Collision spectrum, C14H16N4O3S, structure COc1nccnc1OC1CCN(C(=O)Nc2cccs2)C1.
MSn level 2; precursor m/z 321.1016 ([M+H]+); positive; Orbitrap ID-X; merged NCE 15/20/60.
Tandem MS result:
41.0385	4	C3H5+
68.0492	7	C4H6N+
69.0332	4	C4H5O+
70.0649	100	C4H8N+
94.0649	2
96.0441	18	C5H6NO+
97.0393	4	C4H5N2O+
126.0006	9	C5H4NOS+
127.0500	19	C5H7N2O2+
136.0629	3	C7H8N2O+
165.0545	3
179.0816	2	C9H11N2O2+
195.0588	52	C9H11N2OS+
196.1082	10	C9H14N3O2+
222.0877	68	C10H12N3O3+
321.1026	23	C14H17N4O3S+
